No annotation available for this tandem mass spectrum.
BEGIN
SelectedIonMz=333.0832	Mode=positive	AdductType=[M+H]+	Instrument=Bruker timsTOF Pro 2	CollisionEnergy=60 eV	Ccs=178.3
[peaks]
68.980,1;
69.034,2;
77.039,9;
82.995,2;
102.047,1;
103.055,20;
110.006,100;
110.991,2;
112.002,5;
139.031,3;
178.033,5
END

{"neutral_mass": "332.0750", "formula": "C17H17ClN2OS", "groups": "secondary amine, benzene ring, thiophene, aryl chloride", "smiles": "Cc1oc(-c2cccs2)nc1CNC(C)c1ccccc1Cl"}
